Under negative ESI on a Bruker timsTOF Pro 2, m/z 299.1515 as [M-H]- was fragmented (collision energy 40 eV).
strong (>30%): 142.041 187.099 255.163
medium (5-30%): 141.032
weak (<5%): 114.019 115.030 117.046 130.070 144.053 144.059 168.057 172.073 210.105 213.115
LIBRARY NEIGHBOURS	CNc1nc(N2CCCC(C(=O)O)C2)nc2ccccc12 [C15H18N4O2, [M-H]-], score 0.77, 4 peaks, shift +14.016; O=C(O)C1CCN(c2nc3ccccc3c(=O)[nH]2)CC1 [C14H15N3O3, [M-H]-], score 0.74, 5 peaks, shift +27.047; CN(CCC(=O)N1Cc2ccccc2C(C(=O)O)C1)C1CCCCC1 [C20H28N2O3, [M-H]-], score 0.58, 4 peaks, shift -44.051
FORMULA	C16H20N4O2
PRECURSOR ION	C16H19N4O2-
NAME	1-[4-(dimethylamino)quinazolin-2-yl]piperidine-3-carboxylic acid
SMILES	CN(C)c1nc(N2CCCC(C(=O)O)C2)nc2ccccc12
